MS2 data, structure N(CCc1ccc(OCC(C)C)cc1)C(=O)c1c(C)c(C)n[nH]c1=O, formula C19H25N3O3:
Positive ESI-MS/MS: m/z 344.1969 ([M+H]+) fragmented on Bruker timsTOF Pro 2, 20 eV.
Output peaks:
121.0651	36 C8H9O+
156.0443	10 C10H6NO+
177.1270	95 C12H17O+
185.0710	87
213.0661	100
288.1378	3 C15H18N3O3+
344.1977	32 C19H26N3O3+
